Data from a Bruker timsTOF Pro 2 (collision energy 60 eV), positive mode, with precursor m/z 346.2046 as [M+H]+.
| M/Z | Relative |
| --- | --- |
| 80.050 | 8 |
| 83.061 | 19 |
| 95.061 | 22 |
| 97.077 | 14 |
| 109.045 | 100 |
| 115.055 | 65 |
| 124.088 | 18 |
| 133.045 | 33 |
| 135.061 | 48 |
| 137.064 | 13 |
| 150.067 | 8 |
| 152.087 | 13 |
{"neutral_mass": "345.1965", "fragments": "135.061 C9H8F+; 133.045 C9H6F+; 109.045 C7H6F+; 95.061 C5H7N2+; 83.061 C4H7N2+", "diagnostic_ions": "109.045 = fluorobenzyl", "formula": "C18H24FN5O", "groups": "tertiary amine; urea; benzene ring; pyrazole; aryl fluoride", "smiles": "CN(C)C(CNC(=O)NC1CC1c1ccc(F)cc1)c1cnn(C)c1", "name": "1-[2-(dimethylamino)-2-(1-methyl-1H-pyrazol-4-yl)ethyl]-3-[(1R,2S)-2-(4-fluorophenyl)cyclopropyl]urea"}
